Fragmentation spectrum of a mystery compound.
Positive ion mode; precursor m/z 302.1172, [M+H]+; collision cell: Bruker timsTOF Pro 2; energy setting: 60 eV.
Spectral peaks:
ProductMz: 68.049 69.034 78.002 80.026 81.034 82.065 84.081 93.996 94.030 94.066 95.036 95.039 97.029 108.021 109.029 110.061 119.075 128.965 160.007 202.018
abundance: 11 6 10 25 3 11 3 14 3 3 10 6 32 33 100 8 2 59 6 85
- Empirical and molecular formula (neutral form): C12H19N3O4S
- Substructures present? amide, secondary amine, sulfonamide, furan
- Which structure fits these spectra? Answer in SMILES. CNS(=O)(=O)c1cc(C(=O)N2CCCNCC2)c(C)o1
